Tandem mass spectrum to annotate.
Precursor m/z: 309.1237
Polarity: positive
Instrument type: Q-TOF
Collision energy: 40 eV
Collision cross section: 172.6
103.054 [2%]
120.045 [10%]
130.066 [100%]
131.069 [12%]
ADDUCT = [M+H]+
FORMULA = C18H16N2O3
GROUPS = ester, amide, methoxy, benzene ring, indole
SMILES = COC(=O)c1ccccc1NC(=O)Cc1c[nH]c2ccccc12
